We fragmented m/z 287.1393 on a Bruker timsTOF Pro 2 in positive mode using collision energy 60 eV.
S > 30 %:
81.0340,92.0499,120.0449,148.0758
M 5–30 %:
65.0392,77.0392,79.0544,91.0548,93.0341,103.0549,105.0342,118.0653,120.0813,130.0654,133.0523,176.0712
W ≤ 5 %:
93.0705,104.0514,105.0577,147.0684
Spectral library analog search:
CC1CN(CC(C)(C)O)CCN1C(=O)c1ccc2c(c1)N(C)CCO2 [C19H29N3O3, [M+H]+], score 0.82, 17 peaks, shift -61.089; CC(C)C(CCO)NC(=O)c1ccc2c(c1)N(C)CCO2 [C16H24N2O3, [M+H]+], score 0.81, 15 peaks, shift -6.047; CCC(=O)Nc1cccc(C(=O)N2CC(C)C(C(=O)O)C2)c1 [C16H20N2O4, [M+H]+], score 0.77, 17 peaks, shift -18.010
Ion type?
[M+H]+
Based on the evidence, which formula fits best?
C16H18N2O3
Looking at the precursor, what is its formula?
C16H19N2O3+
Proposed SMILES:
CN(Cc1ccco1)C(=O)c1ccc2c(c1)N(C)CCO2
